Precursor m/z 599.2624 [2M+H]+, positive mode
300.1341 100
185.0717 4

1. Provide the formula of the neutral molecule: C16H17N3O3
2. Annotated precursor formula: C32H35N6O6+
3. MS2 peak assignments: 300.1341 C16H18N3O3+, 185.0717 C11H9N2O+
4. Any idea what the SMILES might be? Cc1ccccc1-n1cc(C(=O)N2CCCC2C(=O)O)cn1
5. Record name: (2R)-1-[1-(2-methylphenyl)-1H-pyrazole-4-carbonyl]pyrrolidine-2-carboxylic acid
6. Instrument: Bruker timsTOF Pro 2
7. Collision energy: 20 eV
8. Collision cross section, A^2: 240.0
